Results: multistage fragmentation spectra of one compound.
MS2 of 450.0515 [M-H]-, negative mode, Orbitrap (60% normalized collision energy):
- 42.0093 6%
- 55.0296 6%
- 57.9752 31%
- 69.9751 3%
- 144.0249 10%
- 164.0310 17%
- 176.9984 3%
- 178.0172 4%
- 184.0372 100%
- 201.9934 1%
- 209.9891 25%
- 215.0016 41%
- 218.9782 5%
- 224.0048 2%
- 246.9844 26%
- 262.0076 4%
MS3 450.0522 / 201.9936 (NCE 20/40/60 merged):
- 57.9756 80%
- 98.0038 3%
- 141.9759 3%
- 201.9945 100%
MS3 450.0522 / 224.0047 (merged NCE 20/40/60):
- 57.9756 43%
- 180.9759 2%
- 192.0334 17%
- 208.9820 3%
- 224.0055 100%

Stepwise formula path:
C18H12ClF3N7S-, minus C9H5F3N4 gives C9H7ClN3S-
1. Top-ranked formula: C18H13ClF3N7S
2. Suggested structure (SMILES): Cn1c(SCc2nnnn2-c2ccc(C(F)(F)F)cc2)nnc1-c1ccccc1Cl
